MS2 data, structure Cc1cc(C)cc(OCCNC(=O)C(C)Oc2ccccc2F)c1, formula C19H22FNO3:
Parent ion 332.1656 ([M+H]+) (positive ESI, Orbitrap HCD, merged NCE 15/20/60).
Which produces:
+++ (over 30%): m/z 99.0675, 210.0924
++ (5 to 30%): m/z 98.0597, 139.0551, 332.1662
